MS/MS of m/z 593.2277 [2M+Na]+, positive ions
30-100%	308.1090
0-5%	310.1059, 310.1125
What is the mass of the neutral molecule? 285.1199. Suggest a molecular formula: C14H20FNO2S. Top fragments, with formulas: 308.1090 C14H20FNNaO2S+. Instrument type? Bruker timsTOF Pro 2. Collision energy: 20 eV. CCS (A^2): 250.2.
